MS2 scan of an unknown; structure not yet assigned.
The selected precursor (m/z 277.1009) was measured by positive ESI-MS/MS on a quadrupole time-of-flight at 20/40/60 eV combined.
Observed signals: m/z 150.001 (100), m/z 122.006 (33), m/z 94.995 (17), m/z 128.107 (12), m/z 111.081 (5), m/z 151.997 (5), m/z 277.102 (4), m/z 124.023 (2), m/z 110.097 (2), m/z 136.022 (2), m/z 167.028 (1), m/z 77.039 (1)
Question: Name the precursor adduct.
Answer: [M+H]+
Question: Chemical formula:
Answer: C14H16N2O2S
Question: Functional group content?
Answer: amide, thiophene
Question: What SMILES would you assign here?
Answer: C1COCCC12CC2NC(=O)c1cc2sccc2[nH]1
